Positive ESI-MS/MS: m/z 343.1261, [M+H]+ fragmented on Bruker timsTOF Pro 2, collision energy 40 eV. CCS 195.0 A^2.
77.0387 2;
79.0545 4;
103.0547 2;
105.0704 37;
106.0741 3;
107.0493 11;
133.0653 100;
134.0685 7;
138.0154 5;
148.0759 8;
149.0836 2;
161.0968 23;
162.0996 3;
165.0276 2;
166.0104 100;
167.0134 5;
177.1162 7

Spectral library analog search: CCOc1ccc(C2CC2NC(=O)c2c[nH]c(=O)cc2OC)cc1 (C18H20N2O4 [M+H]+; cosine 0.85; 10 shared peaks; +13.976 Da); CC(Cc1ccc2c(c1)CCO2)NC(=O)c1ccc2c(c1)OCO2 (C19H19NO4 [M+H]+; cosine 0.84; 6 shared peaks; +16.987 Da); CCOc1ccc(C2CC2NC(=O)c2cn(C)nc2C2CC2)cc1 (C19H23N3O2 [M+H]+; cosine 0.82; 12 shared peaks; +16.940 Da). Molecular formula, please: C19H16F2N2O2. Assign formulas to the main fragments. 166.0104 C8H2F2NO+; 148.0759 C9H10NO+; 133.0653 C9H9O+; 107.0493 C7H7O+; 105.0704 C8H9+. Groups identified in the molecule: amide; nitrile; benzene ring; aryl fluoride. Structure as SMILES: CCOc1ccc(C2CC2NC(=O)c2c(F)cc(C#N)cc2F)cc1. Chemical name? 4-cyano-N-[(1R,2S)-2-(4-ethoxyphenyl)cyclopropyl]-2,6-difluorobenzamide.
